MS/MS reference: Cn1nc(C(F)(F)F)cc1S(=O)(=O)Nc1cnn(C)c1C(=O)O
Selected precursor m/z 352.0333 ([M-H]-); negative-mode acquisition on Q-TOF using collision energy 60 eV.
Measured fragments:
64.0059=50
68.9949=446
79.0295=649
111.9997=35
129.0263=63
149.0325=999
150.0048=93
160.0126=155
187.0224=49
201.0392=32
212.9958=37
CCS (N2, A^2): 174.0
